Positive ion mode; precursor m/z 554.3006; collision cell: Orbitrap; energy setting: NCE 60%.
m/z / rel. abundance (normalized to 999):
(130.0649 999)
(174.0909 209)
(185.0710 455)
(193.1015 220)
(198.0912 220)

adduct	[M+H-2H2O]+
formula	C34H43N3O6
precursor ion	C34H40N3O4+
fragments	193.1015 C15H13+, 185.0710 C11H9N2O+, 130.0649 C9H8N+
diagnostic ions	130.0649 = indolylmethyl (quinolinium)
rdbe	15
class	Indoles
smiles	CC(=O)NC1CC(=O)C23C(=O)NC(Cc4c[nH]c5ccccc45)C2C(C)=C(C)C(O)C3C=CCC(C)C=C(C)C(O)C1O
